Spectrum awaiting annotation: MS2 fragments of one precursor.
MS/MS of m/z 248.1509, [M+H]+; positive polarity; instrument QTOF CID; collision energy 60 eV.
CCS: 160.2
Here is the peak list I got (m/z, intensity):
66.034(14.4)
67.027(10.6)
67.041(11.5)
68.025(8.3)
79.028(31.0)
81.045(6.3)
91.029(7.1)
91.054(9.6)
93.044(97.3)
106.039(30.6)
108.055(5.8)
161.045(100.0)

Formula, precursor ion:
C12H18N5O+
Deduce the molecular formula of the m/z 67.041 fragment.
C4H5N+
What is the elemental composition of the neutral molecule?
C12H17N5O
What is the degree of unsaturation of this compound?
7
Annotated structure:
CCC(C)(C)NC(=O)c1nc2nccc(C)n2n1
